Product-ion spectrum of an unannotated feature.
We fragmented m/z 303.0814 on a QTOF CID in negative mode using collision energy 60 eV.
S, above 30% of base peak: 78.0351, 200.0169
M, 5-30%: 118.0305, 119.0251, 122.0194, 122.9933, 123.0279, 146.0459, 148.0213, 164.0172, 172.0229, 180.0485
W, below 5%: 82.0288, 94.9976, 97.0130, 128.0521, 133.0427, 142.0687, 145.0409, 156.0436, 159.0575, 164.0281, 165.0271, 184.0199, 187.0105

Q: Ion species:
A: [M-H]-
Q: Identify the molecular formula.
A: C15H16N2O3S
Q: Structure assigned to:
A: 5-{methyl[1-(thiophen-3-yl)propan-2-yl]carbamoyl}pyridine-2-carboxylic acid
Q: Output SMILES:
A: CC(Cc1ccsc1)N(C)C(=O)c1ccc(C(=O)O)nc1
